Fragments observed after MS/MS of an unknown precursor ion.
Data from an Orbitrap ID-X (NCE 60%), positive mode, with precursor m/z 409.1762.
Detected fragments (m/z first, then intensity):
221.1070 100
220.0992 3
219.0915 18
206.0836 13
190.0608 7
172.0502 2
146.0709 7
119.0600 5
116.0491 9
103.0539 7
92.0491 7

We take [M+H]+, so the intact neutral weighs 409.1762 - 1.0073 = 408.1689 Da.
Taking C24H20N6O from the 69 candidates at 5 ppm (-2.3 ppm error, RDBE 18).
Annotated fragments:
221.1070 C15H13N2+, loss of C9H8N4O
220.0992 C15H12N2+, loss of C9H9N4O
219.0915 C15H11N2+, loss of C9H10N4O
146.0709 C8H8N3+, loss of C16H13N3O
119.0600 C7H7N2+, loss of C17H14N4O
116.0491 C8H6N+, loss of C16H15N5O
103.0539 C8H7+, loss of C16H14N6O
So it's O=C(NC(Cc1ccccc1)c1nc2ccccc2[nH]1)c1cc(-c2ccccn2)n[nH]1, which fits C24H20N6O.
Stereochemical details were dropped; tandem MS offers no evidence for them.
